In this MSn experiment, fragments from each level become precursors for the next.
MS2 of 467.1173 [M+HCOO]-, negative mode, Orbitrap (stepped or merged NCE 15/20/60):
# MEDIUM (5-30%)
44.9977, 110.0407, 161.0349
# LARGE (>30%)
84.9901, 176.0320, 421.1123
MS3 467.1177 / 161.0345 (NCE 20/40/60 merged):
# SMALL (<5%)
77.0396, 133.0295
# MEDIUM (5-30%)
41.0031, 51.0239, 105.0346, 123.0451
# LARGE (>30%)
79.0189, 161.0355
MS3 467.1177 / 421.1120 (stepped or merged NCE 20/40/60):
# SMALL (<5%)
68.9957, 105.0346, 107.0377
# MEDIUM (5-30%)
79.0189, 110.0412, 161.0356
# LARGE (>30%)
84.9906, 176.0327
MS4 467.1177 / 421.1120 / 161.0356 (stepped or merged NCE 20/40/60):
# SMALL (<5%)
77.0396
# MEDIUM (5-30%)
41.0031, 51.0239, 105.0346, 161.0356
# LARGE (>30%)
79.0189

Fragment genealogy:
C20H18F3N4O6-, minus C12H13F3N2O4 gives C8H5N2O2-
C20H18F3N4O6-, minus CH2O2 gives C19H16F3N4O4-, minus C11H11F3N2O2 gives C8H5N2O2-
FORMULA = C19H17F3N4O4
SMILES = O=C(NCCCn1nc(-c2ccco2)ccc1=O)Nc1ccc(OC(F)(F)F)cc1
